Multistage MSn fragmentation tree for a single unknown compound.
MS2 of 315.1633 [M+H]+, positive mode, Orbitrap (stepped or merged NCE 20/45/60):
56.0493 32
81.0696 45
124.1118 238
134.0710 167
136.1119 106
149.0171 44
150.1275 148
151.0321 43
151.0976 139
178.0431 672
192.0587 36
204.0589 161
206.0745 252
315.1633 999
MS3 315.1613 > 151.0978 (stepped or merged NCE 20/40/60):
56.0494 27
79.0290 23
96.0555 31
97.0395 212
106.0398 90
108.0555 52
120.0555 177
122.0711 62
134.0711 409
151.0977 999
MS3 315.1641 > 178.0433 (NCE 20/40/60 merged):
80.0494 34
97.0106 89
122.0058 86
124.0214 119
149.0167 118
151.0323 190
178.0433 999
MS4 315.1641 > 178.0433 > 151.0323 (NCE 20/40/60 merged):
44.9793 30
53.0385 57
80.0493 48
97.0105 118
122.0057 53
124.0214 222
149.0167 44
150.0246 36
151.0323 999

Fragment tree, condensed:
C17H23N4S+ -(C9H15N)-> C8H8N3S+ -(CHN)-> C7H7N2S+
Q: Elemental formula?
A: C17H22N4S
Q: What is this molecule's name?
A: 1-{7-methylthieno[3,2-d]pyrimidin-4-yl}-3-{octahydrocyclopenta[c]pyrrol-2-yl}azetidine
Q: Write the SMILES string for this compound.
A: Cc1csc2c(N3CC(N4CC5CCCC5C4)C3)ncnc12
